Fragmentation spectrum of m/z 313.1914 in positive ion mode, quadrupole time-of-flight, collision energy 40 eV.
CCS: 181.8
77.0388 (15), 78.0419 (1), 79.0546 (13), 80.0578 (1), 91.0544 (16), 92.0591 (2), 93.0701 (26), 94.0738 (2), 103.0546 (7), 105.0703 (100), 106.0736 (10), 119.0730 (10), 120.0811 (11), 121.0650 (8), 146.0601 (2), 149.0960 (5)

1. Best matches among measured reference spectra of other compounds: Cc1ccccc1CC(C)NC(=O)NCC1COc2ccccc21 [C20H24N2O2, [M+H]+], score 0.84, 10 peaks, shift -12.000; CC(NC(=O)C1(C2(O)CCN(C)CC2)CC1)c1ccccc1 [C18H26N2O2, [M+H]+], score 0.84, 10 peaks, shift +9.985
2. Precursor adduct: [M+H]+
3. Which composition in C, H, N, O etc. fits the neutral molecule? C19H24N2O2
4. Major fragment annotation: 105.0703 C8H9+; 93.0701 C7H9+; 91.0544 C7H7+
5. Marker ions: 91.0544 = benzyl/tropylium, 77.0388 = phenyl
6. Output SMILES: CCOCc1ccc(CNC(=O)NCc2ccc(C)cc2)cc1
